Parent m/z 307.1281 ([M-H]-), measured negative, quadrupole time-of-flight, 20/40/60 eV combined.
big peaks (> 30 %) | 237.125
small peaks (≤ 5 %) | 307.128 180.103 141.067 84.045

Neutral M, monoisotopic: 308.1348. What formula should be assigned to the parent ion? C13H18F3N2O3-. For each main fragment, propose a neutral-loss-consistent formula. 237.125 C12H17N2O3-, 141.067 C6H9N2O2-, 84.045 C4H6NO-. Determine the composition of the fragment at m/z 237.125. C12H17N2O3-. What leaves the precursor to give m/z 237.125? CHF3. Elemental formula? C13H19F3N2O3. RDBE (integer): 4. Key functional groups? amide; alcohol; trifluoromethyl. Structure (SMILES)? CNC(=O)C1(C(=O)N2CCCC(O)(C(F)(F)F)CC2)CC1.
